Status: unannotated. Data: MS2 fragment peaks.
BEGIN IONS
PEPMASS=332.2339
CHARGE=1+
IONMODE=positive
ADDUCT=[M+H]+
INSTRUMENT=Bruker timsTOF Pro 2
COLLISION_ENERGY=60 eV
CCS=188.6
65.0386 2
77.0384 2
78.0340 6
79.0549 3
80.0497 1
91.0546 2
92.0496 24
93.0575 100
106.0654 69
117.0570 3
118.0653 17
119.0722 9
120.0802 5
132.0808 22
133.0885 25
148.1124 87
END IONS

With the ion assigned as [M+H]+, the free molecule has mass 332.2339 - 1.0073 = 331.2266.
Against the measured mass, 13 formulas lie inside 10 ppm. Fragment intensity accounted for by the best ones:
C12H29N9S -0.1 ppm, 89%
C19H29N3O2 +2.0 ppm, 100%
C12H26FN9O +6.6 ppm, 90%
C14H27F2N7 -9.0 ppm, 90%
Fragment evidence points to C19H29N3O2; deviation +2.0 ppm, 7 rings plus double bonds.
Subformula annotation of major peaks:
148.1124 C10H14N+, loss of C9H16N2O2
133.0885 C9H11N+, loss of C10H19N2O2
132.0808 C9H10N+, loss of C10H20N2O2
118.0653 C8H8N+, loss of C11H22N2O2
106.0654 C7H8N+, loss of C12H22N2O2
93.0575 C6H7N+, loss of C13H23N2O2
92.0496 C6H6N+, loss of C13H24N2O2
The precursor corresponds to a C19H29N3O2 species with structure CC(C)CC(NC(=O)NC1CCOC(C2CC2)C1)c1ccccn1.
